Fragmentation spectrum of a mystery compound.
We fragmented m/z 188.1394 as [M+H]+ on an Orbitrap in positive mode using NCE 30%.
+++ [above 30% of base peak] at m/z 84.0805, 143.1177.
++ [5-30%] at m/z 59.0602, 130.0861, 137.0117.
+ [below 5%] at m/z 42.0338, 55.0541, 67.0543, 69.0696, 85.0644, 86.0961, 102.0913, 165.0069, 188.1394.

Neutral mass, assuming [M+H]+: 188.1394 - 1.0073 = 187.1321 Da.
Lone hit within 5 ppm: C8H17N3O2; error +0.2 ppm; RDBE 2.
My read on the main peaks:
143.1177 C7H15N2O+, loss of CH3NO
130.0861 C6H12NO2+, loss of C2H6N2
86.0961 C5H12N+, loss of C3H6N2O2
85.0644 C5H9O+, loss of C3H9N3O
84.0805 C5H10N+, loss of C3H8N2O2
59.0602 C2H7N2+, loss of C6H11NO2
Proposed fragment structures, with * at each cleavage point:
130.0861 *CCCCC(N)C(=O)O
86.0961 *CCCCC(*)N
59.0602 *N=C(C)N
Likely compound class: Amino acids, peptides, and analogues
The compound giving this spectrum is (2S)-2-amino-6-(ethanimidoylamino)hexanoic acid, C8H17N3O2, SMILES CC(N)=NCCCCC(N)C(=O)O.
